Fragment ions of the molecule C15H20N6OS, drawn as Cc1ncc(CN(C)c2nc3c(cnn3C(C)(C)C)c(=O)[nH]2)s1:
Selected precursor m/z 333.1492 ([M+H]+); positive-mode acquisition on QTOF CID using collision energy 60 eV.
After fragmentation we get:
68.0508 2
70.9954 12
79.0294 5
93.0450 2
95.0247 4
100.0227 6 C4H6NS+
110.0360 3
112.0224 36 C5H6NS+
119.0610 3
120.0572 2
122.0356 42
135.0310 100 C5H3N4O+
146.0717 6
149.0468 16 C6H5N4O+
175.0621 3 C8H7N4O+
178.0726 10 C7H8N5O+
188.0577 8
202.0728 14 C9H8N5O+
Ion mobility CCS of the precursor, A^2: 180.7
